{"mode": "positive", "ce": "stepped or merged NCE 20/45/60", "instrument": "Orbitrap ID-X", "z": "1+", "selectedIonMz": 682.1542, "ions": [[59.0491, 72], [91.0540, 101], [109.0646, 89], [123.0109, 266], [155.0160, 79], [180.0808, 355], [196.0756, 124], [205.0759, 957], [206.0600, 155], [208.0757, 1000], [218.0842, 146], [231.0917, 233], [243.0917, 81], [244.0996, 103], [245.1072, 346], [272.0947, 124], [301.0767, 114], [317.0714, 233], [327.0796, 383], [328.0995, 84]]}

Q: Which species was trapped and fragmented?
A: [M]+
Q: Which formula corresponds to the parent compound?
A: C32H32N3O10S2+
Q: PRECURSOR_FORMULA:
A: C32H32N3O10S2+
Q: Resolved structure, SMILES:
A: Cc1ccc(S(=O)(=O)N(CCCC(=O)ON2C(=O)CCC2=O)C(=O)c2c3ccccc3[n+](CCCS(=O)(=O)O)c3ccccc23)cc1
